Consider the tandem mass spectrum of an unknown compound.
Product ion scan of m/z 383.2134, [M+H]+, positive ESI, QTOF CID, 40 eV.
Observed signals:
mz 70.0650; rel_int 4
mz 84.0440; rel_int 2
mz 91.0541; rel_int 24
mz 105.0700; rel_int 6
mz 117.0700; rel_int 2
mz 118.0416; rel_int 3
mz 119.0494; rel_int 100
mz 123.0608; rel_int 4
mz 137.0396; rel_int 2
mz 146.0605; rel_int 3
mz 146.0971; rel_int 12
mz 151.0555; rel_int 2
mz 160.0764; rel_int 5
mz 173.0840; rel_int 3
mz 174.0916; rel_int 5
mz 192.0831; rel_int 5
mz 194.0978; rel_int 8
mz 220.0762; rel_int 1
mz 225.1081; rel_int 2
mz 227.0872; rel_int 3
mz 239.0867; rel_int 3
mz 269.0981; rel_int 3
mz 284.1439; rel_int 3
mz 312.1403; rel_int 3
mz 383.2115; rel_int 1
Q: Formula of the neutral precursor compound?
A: C23H27FN2O2
Q: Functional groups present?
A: amide, tertiary amine, benzene ring, morpholine, pyrrolidine, aryl fluoride
Q: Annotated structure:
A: c1cc(C(=O)N2CCOC(c3ccc(F)c(C)c3)C2)ccc1CN1CCCC1
